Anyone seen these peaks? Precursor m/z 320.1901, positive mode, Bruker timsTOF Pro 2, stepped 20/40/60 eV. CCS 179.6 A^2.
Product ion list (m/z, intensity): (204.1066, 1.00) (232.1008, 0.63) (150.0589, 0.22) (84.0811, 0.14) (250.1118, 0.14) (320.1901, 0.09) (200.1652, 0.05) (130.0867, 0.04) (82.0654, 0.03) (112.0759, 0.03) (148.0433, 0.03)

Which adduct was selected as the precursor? [M+H]+. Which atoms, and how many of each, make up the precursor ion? C15H30NO4S+. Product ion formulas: 250.1118 C10H20NO4S+; 232.1008 C10H18NO3S+; 204.1066 C9H18NO2S+; 200.1652 C11H22NO2+; 150.0589 C5H12NO2S+; 130.0867 C6H12NO2+; 84.0811 C5H10N+. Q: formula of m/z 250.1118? C10H20NO4S+. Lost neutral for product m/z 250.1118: C5H10. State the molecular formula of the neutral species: C15H29NO4S. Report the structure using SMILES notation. CCCCS(=O)(=O)N1CCC(C(=O)OCC(C)(C)C)CC1.
